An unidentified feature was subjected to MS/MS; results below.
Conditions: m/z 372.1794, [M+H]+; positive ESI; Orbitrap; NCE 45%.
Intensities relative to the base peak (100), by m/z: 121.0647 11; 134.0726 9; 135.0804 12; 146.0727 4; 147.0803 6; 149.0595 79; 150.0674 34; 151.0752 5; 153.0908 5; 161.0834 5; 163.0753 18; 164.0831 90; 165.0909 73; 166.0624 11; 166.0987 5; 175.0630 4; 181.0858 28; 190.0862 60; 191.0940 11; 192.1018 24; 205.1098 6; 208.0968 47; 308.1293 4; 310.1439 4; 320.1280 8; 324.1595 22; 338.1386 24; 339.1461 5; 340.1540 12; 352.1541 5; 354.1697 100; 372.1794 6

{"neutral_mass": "371.1733", "fragments": "354.1697 C21H24NO4+, 190.0862 C11H12NO2+, 165.0909 C10H13O2+, 164.0831 C10H12O2+, 149.0595 C9H9O2+", "neutral_losses": "H2O (water) to 354.1697", "formula": "C21H25NO5", "rdbe": "10", "groups": "methoxy; benzene ring", "smiles": "COc1cc2c(cc1OC)C1Cc3ccc(OC)c(OC)c3C[N+]1([O-])CC2", "name": "Corynoxidine", "reported_from": "Stephania rotunda, Stephania glabra, Berberis nummularia and 3 more"}
